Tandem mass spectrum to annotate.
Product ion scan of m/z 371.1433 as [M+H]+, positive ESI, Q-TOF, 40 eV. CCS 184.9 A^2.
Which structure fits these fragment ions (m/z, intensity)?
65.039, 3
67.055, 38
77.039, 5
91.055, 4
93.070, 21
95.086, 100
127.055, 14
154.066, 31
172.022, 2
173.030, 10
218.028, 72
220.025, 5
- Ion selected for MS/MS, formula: C20H23N2O3S+
- Can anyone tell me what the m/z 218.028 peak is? C11H8NO2S+
- How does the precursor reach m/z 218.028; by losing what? C9H15NO
- What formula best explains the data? C20H22N2O3S
- What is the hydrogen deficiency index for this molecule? 11
- Propose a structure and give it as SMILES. CN(C(=O)CN1c2cccc3cccc(c23)S1(=O)=O)C(C1CC1)C1CC1
